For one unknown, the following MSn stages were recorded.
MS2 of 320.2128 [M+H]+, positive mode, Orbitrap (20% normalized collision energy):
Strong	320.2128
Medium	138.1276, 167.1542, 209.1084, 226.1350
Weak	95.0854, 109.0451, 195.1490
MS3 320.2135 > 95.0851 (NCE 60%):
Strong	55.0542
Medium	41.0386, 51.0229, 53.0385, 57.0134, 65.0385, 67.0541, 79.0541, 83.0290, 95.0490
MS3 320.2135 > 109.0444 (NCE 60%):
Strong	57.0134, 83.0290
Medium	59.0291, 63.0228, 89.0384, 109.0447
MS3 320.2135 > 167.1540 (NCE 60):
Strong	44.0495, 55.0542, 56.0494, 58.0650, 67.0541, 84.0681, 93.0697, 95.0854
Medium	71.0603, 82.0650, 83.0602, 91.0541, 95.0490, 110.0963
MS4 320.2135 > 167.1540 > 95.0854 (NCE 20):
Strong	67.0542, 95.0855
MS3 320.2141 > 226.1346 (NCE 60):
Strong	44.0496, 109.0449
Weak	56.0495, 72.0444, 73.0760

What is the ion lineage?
C18H27FN3O+ -(C11H16FN3O)-> C7H11+
C18H27FN3O+ -(C11H21N3O)-> C7H6F+
C18H27FN3O+ -(C8H8FNO)-> C10H19N2+ -(C3H8N2)-> C7H11+
C18H27FN3O+ -(C7H10)-> C11H17FN3O+
{"formula": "C18H26FN3O", "smiles": "O=C(CN1CCNCC12CCCCC2)NCc1ccc(F)cc1"}
